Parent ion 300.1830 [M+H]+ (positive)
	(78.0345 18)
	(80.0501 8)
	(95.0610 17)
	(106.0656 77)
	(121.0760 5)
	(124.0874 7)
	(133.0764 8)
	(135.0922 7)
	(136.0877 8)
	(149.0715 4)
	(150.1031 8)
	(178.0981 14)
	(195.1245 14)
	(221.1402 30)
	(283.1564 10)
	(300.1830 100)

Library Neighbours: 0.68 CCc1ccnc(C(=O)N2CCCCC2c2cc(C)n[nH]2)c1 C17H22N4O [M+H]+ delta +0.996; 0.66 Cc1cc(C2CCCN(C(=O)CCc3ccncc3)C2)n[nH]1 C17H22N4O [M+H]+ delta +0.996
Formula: C16H21N5O
Groups: amide, tertiary amine, pyridine, pyrrolidine, pyrazole
Smiles: CC(c1ccccn1)N1CC(C(N)=O)C(c2cnn(C)c2)C1
Instrument: Bruker timsTOF Pro 2
Collision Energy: 20/40/60 eV combined
